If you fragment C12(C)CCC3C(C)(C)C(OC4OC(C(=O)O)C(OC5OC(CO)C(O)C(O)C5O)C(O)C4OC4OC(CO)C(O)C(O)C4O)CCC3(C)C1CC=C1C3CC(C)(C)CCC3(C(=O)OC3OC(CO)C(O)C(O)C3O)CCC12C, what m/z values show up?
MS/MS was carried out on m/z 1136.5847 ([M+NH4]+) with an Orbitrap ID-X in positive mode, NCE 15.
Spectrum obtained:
tall [30-100%] at m/z 321.0818 / 439.3575.
medium [5-30%] at m/z 163.0604 [C6H11O5+] / 191.1797 / 325.1131 / 339.0922.
